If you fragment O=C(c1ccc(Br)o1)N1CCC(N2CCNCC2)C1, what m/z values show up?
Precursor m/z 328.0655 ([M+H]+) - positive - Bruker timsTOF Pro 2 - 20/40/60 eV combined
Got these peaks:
S >30%: 172.924 [C5H2BrO2+]	241.982 [C9H9BrNO2+]	328.066 [C13H19BrN3O2+]
M 5-30%: 87.092 [C4H11N2+]	116.934 [C3H2Br+]	215.966 [C7H7BrNO2+]	217.964	300.034 [C11H15BrN3O2+]
W <5%: 83.061 [C4H7N2+]	84.068 [C4H8N2+]	144.928 [C4H2BrO+]	162.056 [C9H8NO2+]
CCS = 164.2
